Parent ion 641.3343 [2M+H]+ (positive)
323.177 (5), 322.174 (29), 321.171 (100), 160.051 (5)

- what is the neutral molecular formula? C19H20N4O
- What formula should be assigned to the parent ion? C38H41N8O2+
- Fragment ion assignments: 321.171 C19H21N4O+; 160.051 C8H6N3O+
- Unsaturation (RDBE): 12
- Structural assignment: Cn1nnc2ccc(C(=O)N3CCCc4ccccc4CC3)cc21
- Which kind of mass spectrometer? Bruker timsTOF Pro 2
- CE: stepped 20/40/60 eV
- Collision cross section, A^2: 239.3
